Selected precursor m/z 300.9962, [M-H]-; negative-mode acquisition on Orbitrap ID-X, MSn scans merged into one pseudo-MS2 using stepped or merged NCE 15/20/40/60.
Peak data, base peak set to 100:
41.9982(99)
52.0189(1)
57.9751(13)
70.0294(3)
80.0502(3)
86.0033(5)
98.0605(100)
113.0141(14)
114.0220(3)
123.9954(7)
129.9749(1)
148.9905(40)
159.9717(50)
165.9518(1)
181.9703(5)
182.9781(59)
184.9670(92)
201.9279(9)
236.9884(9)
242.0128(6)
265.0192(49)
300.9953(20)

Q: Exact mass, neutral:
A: 302.0047
Q: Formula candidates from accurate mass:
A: C7H6ClF3N4O4 (+1.7 ppm), C8H11ClO10 (-2.0 ppm), C11F6N4 (+2.5 ppm), C11H3FN6O2S (+4.2 ppm), C12H12Cl2N2OS (-4.2 ppm); 40 CHNOPSFCl formulas within 5 ppm
Q: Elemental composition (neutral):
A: C12H12Cl2N2OS
Q: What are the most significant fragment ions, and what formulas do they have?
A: 265.0192 C12H10ClN2OS-; 159.9717 C6H4Cl2N-; 98.0605 C5H8NO-; 57.9751 CNS-; 41.9982 CNO-
Q: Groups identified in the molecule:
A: amide, aniline nitrogen, benzene ring, aryl chloride
Q: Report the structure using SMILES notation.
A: O=C(NC(=S)Nc1ccc(Cl)cc1Cl)C1CCC1
